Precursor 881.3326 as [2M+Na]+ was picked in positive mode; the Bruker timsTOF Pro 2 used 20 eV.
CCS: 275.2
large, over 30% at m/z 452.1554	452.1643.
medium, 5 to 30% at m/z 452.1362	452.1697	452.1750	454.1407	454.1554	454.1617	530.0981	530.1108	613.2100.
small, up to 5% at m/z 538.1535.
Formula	C22H27N3O4S
